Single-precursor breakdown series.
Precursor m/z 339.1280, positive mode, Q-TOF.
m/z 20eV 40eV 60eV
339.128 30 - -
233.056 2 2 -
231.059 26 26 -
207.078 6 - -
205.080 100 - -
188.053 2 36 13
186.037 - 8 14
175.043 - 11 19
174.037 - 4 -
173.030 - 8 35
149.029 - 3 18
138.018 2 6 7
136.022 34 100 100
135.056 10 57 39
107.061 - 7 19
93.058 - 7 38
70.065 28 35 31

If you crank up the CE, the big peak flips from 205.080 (C11H13N2S+) to 136.022 (C7H6NS+).
- Adduct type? [M+H]+
- What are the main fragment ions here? 231.059 C12H11N2OS+; 205.080 C11H13N2S+; 188.053 C11H10NS+; 186.037 C11H8NS+; 173.030 C10H7NS+; 149.029 C8H7NS+; 136.022 C7H6NS+; 135.056 C7H7N2O+
- What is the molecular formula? C18H18N4OS
- Connectivity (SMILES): O=C(NCc1ccncc1)N1CCCC1c1nc2ccccc2s1
